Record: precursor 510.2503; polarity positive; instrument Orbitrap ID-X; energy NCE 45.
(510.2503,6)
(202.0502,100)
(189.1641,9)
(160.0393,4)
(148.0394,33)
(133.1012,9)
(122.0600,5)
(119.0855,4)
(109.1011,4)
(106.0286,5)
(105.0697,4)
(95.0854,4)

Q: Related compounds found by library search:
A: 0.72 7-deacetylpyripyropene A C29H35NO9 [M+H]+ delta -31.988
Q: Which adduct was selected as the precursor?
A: [M+H]+
Q: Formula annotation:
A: C29H35NO7
Q: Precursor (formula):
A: C29H36NO7+
Q: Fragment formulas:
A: 202.0502 C11H8NO3+, 189.1641 C14H21+, 133.1012 C10H13+
Q: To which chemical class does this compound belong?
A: Steroids and steroid derivatives
Q: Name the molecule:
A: Pyripyropene O
Q: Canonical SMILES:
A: CC(=O)OCC1(C)C(OC(C)=O)CCC2(C)C3Cc4c(cc(-c5cccnc5)oc4=O)OC3(C)CCC12
Q: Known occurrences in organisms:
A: Aspergillus fumigatus
